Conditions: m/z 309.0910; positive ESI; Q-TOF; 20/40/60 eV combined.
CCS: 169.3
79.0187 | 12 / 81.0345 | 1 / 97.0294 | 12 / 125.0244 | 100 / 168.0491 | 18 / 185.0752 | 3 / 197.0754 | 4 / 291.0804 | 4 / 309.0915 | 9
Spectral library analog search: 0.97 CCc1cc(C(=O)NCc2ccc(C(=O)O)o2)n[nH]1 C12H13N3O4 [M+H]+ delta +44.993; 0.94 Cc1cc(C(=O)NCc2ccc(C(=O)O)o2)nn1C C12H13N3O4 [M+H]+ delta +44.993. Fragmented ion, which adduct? [M+H]+. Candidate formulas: C14H16N2O4S (+2.1 ppm), C9H14ClF5N4 (+3.3 ppm), C17H12F4O (+4.2 ppm); 62 CHNOPSFCl formulas within 10 ppm. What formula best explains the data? C14H16N2O4S. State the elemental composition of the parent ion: C14H17N2O4S+. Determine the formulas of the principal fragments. 168.0491 C8H10NOS+, 125.0244 C6H5O3+, 79.0187 C5H3O+. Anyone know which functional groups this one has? carboxylic acid, amide, furan, thiazole. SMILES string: CC(C)(C)c1nc(C(=O)NCc2ccc(C(=O)O)o2)cs1.
